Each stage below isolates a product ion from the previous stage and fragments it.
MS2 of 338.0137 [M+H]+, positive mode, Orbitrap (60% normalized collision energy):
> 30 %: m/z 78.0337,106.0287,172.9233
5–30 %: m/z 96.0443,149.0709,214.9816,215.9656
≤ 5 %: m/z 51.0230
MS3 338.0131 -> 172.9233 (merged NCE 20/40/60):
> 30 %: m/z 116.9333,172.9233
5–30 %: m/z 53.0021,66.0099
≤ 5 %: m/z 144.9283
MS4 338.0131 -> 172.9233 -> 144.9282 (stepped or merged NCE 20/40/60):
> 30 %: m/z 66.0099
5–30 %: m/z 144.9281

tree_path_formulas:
C13H13BrN3O3+ -(C8H11N3O)-> C5H2BrO2+ -(CO)-> C4H2BrO+
FORMULA	C13H12BrN3O3
NAME	N-(2-{[(5-bromofuran-2-yl)carbonyl]amino}ethyl)pyridine-3-carboxamide
SMILES	O=C(NCCNC(=O)c1ccc(Br)o1)c1cccnc1
